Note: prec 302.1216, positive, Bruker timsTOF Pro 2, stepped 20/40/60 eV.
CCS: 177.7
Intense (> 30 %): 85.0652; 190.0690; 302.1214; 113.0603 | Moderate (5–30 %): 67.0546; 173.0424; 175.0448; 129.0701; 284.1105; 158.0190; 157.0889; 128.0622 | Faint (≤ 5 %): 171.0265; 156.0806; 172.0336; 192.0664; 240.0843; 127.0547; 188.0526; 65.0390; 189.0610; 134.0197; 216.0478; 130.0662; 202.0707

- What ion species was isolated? [M+H]+
- Precursor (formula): C17H20NO2S+
- Propose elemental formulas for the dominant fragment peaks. 284.1105 C17H18NOS+; 190.0690 C11H12NS+; 175.0448 C10H9NS+; 173.0424 C11H9S+; 158.0190 C10H6S+; 113.0603 C6H9O2+; 85.0652 C5H9O+; 67.0546 C5H7+
- State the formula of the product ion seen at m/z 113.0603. C6H9O2+
- Predicted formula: C17H19NO2S
- Functional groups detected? amide; benzene ring; thiophene
- Tentative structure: Cc1ccsc1-c1cccc(NC(=O)C2CCOCC2)c1
- Name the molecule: N-[3-(3-methylthiophen-2-yl)phenyl]oxane-4-carboxamide
